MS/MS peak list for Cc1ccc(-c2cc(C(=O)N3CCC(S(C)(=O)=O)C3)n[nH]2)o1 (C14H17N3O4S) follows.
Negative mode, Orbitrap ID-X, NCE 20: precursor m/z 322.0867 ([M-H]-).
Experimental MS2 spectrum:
>30%: 78.9859 [CH3O2S-]
5-30%: 322.0865 [C14H16N3O4S-] / 242.0934 [C13H12N3O2-] / 190.0623 [C9H8N3O2-] / 63.9624 [O2S-]
